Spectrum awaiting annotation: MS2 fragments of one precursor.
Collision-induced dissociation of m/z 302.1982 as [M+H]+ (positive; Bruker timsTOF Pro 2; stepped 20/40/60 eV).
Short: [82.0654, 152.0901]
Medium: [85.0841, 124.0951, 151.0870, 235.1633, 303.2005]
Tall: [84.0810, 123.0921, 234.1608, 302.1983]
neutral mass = 301.1903
fragments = 234.1608 C13H20N3O+; 123.0921 C7H11N2+; 84.0810 C5H10N+
formula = C16H23N5O
rdbe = 8
groups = amide; piperidine; imidazole; pyrazole
smiles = Cc1nn(C)c(C)c1CC(=O)N1CCCC(n2ccnc2)C1
name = 1-[3-(1H-imidazol-1-yl)piperidin-1-yl]-2-(1,3,5-trimethyl-1H-pyrazol-4-yl)ethan-1-one
